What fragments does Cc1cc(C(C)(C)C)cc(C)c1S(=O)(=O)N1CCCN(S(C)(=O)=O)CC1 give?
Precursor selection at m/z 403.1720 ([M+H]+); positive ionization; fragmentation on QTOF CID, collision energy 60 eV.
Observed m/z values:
91.0547 242
98.0843 143
105.0705 440
117.0701 105
118.0775 90
119.0862 746
121.1019 128
131.0862 999
133.1017 519
145.1014 80
146.1097 765
161.1332 606
